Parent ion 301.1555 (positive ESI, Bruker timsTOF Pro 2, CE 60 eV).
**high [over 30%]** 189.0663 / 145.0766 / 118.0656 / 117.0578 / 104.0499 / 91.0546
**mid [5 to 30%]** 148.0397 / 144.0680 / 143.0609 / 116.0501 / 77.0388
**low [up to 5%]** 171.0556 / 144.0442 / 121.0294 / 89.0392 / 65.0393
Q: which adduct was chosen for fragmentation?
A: [M+H]+
Q: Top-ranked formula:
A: C17H20N2O3
Q: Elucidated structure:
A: COC1CCC(OC(=O)c2ccc(-n3ccnc3)cc2)CC1
